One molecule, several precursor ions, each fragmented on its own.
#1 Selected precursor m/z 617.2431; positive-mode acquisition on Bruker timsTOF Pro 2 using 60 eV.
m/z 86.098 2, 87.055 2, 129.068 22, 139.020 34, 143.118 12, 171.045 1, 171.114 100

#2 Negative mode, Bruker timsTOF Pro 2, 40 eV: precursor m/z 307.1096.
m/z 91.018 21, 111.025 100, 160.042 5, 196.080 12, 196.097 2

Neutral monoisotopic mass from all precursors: 308.1179 from 617.2431 as [2M+H]+; 308.1169 from 307.1096 as [M-H]-.
Identify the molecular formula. C15H17FN2O4. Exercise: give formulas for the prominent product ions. from the [2M+H]+ precursor, 171.114 C8H15N2O2+, 143.118 C7H15N2O+. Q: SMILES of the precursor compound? C1(=O)CC(N(CCC)C(=O)c2c(O)cccc2F)C(=O)N1C.
